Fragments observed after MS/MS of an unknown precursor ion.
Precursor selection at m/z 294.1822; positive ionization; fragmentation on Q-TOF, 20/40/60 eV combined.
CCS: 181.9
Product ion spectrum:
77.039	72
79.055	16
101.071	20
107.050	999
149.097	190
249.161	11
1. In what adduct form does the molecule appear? [M+H]+
2. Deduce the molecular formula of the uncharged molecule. C15H23N3O3
3. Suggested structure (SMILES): CC(C)Oc1ccc(CNC(=O)CN(C)CC(N)=O)cc1
